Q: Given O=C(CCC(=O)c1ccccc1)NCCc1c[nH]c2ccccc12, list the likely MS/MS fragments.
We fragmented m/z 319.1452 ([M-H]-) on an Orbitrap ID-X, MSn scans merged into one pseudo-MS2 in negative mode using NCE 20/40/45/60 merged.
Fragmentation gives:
(319.1451 54); (176.0709 3); (159.0926 22); (159.0450 8); (158.0610 100);
(133.0656 17); (131.0501 2); (98.0246 53); (70.0297 2); (55.0187 5);
(52.0191 24); (41.9983 22)
